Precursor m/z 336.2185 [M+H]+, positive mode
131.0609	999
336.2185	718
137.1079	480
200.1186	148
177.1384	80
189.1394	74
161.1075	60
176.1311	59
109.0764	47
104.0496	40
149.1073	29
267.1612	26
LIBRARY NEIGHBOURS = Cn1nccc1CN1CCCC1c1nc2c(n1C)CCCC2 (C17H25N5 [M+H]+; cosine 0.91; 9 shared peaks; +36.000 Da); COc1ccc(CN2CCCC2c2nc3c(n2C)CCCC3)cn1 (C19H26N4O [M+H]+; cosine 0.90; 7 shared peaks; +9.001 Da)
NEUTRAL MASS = 335.2110
FORMULA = C20H25N5
FRAGMENTS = 200.1186 C12H14N3+; 137.1079 C8H13N2+; 131.0609 C8H7N2+
GROUPS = tertiary amine, pyridine, pyrrolidine, imidazole
SMILES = Cn1c(C2CCCN2Cc2cccc3nccn23)nc2c1CCCC2
INSTRUMENT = Bruker timsTOF Pro 2
COLLISION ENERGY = 20/40/60 eV combined
CCS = 172.7
